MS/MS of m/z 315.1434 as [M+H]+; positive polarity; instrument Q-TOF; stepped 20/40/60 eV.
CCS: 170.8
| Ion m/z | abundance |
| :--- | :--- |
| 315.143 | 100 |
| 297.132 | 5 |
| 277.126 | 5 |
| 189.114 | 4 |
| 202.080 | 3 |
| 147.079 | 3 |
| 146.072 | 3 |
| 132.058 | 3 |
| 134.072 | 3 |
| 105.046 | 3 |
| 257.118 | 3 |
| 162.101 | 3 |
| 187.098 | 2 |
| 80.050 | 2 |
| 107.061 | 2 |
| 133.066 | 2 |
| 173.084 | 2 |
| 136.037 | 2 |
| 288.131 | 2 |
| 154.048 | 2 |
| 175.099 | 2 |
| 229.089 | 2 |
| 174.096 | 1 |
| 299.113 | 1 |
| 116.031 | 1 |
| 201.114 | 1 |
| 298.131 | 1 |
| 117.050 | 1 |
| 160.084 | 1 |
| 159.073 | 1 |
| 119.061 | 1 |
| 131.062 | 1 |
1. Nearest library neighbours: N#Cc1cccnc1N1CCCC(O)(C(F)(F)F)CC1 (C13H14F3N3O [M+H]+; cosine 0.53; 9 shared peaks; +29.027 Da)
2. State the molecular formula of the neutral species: C14H17F3N4O
3. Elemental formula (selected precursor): C14H18F3N4O+
4. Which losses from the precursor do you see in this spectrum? H2O (water) to 297.132
5. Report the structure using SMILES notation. OC1(C(F)(F)F)CCN(c2nnc(CC)c(CC)c2C#N)C1
